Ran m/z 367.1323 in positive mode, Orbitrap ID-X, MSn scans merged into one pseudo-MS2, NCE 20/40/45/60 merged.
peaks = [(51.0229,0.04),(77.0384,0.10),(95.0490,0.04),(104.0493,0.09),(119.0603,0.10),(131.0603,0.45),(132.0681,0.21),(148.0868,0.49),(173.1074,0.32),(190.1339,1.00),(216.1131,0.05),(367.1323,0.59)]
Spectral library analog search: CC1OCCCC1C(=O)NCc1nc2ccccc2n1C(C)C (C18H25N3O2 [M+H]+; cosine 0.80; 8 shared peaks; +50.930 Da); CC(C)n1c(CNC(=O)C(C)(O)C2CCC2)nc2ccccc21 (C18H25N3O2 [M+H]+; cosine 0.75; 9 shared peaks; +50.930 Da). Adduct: [M+H]+. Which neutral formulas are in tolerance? C20H19ClN4O (+0.8 ppm), C19H19N4O2P (+1.3 ppm), C14H20F6O4 (-4.2 ppm), C15H19ClF4N4 (+4.3 ppm), C18H23O6P (+4.9 ppm); 61 CHNOPSFCl formulas within 5 ppm. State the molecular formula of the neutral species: C20H19ClN4O. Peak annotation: 190.1339 C11H16N3+; 173.1074 C11H13N2+; 148.0868 C8H10N3+; 132.0681 C8H8N2+; 131.0603 C8H7N2+. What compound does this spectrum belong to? 5-CHLORO-N-[(1-PROPYL-1H-1,3-BENZODIAZOL-5-YL)METHYL]-1H-INDOLE-2-CARBOXAMIDE. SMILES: CCCn1cnc2cc(CNC(=O)c3cc4cc(Cl)ccc4[nH]3)ccc21.
